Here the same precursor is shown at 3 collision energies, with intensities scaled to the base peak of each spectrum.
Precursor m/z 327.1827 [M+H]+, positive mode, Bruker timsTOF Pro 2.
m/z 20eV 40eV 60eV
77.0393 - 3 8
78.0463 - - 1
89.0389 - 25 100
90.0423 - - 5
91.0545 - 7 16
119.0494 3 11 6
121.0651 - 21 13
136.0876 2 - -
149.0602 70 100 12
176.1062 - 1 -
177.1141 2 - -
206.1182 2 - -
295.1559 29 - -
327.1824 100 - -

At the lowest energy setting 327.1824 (C18H23N4O2+) is the base peak; at the highest, 89.0389 (C7H5+) is.
Formula: C18H22N4O2
Smiles: O=C(c1cccc(COC)c1)N1CCCN(c2ncccn2)CC1
